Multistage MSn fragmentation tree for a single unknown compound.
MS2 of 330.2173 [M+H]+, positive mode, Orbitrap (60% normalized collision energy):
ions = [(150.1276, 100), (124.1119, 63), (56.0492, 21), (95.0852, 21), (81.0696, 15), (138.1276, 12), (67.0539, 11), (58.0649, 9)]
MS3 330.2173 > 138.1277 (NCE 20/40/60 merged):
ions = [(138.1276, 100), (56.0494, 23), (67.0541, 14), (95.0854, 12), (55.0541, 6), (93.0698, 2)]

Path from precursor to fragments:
C19H28N3O2+ -(C10H12N2O2)-> C9H16N+
1. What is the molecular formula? C19H27N3O2
2. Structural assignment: CCOc1ccc(NC(=O)N2CC(N3CC4CCCC4C3)C2)cc1
